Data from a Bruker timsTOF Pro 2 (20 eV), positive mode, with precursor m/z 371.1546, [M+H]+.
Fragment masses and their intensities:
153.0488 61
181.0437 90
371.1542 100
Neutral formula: C19H22N4O2S. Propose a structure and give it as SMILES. O=C(C1CCCN1c1nccs1)N1CCN(C(=O)c2ccccc2)CC1. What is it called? 1-benzoyl-4-[1-(1,3-thiazol-2-yl)pyrrolidine-2-carbonyl]piperazine.
